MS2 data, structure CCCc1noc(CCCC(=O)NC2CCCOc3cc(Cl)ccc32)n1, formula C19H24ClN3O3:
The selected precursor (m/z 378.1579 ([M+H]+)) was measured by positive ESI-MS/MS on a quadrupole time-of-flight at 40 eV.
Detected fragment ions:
181.042:100[C10H10ClO+] 153.048:9[C9H10Cl+] 153.011:2[C8H6ClO+] 146.073:49 145.066:17[C10H9O+] 141.011:5[C7H6ClO+] 139.051:4[C6H7N2O2+] 131.050:2[C9H7O+] 125.016:36[C7H6Cl+] 117.071:5[C9H9+]
CCS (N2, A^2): 195.5
